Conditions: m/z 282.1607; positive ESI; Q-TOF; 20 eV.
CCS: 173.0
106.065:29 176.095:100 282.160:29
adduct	[M+H]+
formula	C17H19N3O
fragments	176.095 C10H12N2O+; 106.065 C7H8N+
smiles	CC(Nc1ccc2c(c1)CCC(=O)N2C)c1ccccn1
